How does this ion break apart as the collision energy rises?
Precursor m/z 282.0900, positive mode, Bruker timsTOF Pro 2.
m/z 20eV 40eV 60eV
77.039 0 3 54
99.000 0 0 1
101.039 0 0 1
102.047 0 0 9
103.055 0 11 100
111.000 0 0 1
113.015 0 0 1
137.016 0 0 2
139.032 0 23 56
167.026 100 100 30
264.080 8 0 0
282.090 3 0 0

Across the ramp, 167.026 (C9H8ClO+) is the base peak at the low end and 103.055 (C8H7+) at the high end.
What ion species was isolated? [M+H]+. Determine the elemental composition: C14H16ClNO3. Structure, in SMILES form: Cc1cc(Cl)c(C(=O)NC2CC(C(=O)O)C2)cc1C.
